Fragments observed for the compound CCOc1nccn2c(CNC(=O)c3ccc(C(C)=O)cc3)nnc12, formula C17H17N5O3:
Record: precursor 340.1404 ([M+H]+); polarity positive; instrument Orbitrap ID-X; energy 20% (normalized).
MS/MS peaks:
strong (>30%): 340.1406 [C17H18N5O3+] 147.0441 [C9H7O2+]
medium (5-30%): 312.1093 [C15H14N5O3+] 177.0773 [C8H9N4O+]
weak (<5%): 165.0772 [C7H9N4O+]
